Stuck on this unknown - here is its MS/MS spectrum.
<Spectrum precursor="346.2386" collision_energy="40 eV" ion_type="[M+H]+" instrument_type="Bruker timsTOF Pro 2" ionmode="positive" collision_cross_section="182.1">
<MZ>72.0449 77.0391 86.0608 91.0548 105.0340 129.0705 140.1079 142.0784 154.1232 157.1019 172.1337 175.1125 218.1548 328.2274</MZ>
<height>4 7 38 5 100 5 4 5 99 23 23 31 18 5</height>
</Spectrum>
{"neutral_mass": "345.2304", "precursor_ion": "C21H32NO3+", "fragments": "218.1548 C14H20NO+, 175.1125 C12H15O+, 172.1337 C9H18NO2+, 157.1019 C12H13+, 154.1232 C9H16NO+, 129.0705 C10H9+, 86.0608 C4H8NO+, 77.0391 C6H5+", "diagnostic_ions": "77.0391 = phenyl", "formula": "C21H31NO3", "rdbe": "7", "groups": "amide, alcohol, benzene ring, morpholine", "smiles": "CC(C)(CCC(=O)N1CCOCC1C1CCCC1O)c1ccccc1", "name": "1-[3-(2-hydroxycyclopentyl)morpholin-4-yl]-4-methyl-4-phenylpentan-1-one"}
